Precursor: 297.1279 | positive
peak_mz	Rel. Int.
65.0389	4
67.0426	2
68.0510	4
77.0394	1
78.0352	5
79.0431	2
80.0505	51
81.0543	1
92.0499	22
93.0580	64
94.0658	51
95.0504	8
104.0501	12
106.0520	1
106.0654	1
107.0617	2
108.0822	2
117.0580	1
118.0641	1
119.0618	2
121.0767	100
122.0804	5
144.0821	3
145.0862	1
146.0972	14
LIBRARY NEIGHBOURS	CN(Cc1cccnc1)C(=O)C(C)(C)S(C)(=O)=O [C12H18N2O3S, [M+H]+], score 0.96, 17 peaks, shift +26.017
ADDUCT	[M+H]+
NEUTRAL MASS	296.1195
FORMULA	C14H20N2O3S
FRAGMENTS	121.0767 C7H9N2+; 104.0501 C7H6N+; 95.0504 C6H7O+; 94.0658 C6H8N+; 93.0580 C6H7N+; 92.0499 C6H6N+; 80.0505 C5H6N+; 78.0352 C5H4N+
SMILES	CN(Cc1cccnc1)C(=O)C1(S(C)(=O)=O)CCCC1
INSTRUMENT	Bruker timsTOF Pro 2
COLLISION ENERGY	60 eV
CCS	164.5
